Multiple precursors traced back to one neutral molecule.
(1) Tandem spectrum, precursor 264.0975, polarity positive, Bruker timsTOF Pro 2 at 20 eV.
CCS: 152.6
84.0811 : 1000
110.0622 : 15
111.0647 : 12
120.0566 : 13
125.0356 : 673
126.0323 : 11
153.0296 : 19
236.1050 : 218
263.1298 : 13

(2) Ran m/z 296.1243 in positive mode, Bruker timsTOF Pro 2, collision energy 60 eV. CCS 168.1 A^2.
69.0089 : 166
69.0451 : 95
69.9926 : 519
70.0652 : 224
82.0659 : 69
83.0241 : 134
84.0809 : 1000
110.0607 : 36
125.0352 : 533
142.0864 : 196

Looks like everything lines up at 295.1164 from 264.0975 as [M+H-CH3OH]+, 295.1170 from 296.1243 as [M+H]+ neutral.
FORMULA: C13H17N3O5
FRAGMENTS: from the [M+H]+ precursor, 142.0864 C7H12NO2+; 125.0352 C5H5N2O2+; 84.0809 C5H10N+; 70.0652 C4H8N+; 69.9926 C2NO2+
SMILES: COC(=O)C1CCCCN1C(=O)C(=O)Nc1cc(C)on1
NAME: methyl 1-{[(5-methyl-1,2-oxazol-3-yl)carbamoyl]carbonyl}piperidine-2-carboxylate
